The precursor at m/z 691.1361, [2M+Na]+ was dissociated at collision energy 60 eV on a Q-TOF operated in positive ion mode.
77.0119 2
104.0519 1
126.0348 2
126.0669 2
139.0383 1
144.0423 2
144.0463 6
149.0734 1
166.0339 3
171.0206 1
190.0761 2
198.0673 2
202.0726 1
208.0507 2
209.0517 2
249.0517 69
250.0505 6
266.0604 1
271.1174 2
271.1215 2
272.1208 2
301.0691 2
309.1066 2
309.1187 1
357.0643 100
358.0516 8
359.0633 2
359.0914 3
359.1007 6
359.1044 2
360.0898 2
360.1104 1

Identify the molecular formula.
C14H14N4O4S
Suggested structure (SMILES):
CN(C)S(=O)(=O)Cc1noc(-c2cc(-c3ccccc3)no2)n1
What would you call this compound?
N,N-dimethyl-1-[5-(3-phenyl-1,2-oxazol-5-yl)-1,2,4-oxadiazol-3-yl]methanesulfonamide
